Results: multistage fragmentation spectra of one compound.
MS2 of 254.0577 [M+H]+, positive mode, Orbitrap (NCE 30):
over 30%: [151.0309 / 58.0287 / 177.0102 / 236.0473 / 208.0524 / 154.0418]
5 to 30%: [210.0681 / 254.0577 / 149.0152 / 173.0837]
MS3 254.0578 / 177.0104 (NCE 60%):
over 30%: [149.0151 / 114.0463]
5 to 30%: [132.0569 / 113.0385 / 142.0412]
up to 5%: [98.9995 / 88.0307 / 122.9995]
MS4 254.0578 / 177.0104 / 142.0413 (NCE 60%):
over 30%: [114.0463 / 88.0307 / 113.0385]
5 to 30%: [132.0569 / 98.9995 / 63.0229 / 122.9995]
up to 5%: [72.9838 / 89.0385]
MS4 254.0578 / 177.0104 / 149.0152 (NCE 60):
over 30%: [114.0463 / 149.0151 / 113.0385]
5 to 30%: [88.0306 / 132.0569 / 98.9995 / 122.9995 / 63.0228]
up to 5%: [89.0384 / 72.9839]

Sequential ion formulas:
C12H13ClNO3+, minus C2H7NO2 gives C10H6ClO+, minus Cl gives C10H6O+
C12H13ClNO3+, minus C2H7NO2 gives C10H6ClO+, minus CO gives C9H6Cl+
1. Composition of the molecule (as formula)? C12H12ClNO3
2. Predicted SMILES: CN1C(=O)CC(C(=O)O)C1c1cccc(Cl)c1
